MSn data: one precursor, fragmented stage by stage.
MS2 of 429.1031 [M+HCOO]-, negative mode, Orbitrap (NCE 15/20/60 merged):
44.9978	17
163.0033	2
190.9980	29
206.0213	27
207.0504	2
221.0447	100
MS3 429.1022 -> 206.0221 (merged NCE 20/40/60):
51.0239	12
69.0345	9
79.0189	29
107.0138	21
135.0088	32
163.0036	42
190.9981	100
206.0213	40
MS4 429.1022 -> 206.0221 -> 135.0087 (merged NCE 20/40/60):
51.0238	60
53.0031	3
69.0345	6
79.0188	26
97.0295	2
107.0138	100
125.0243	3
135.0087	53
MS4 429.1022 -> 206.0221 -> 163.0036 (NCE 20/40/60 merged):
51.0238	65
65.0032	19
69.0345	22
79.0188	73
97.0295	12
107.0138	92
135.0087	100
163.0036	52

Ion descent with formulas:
C18H21O12- -(C8H15O7)-> C10H6O5- -(C2H3O)-> C8H3O4-
FORMULA	C17H20O10
CLASS	Coumarin glycosides
SMILES	O(C)c1c(OC2OC(CO)C(O)C(O)C2O)c(OC)cc2ccc(=O)oc12
NAME	Calycanthoside
REPORTED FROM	Eleutherococcus senticosus, Salsola laricifolia, among others
